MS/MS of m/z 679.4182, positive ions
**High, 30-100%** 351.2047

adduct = [2M+Na]+
formula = C20H28N2O2
fragments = 351.2047 C20H28N2NaO2+
instrument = Bruker timsTOF Pro 2
collision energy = 20 eV
ccs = 265.3
